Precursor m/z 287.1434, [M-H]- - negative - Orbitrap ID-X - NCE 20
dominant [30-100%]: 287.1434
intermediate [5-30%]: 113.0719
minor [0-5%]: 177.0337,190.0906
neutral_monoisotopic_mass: 288.1508
What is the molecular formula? C13H24N2O3S
Give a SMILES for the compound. C(CC1CCCCC1)S(=O)(=O)NCC1CNC(=O)C1
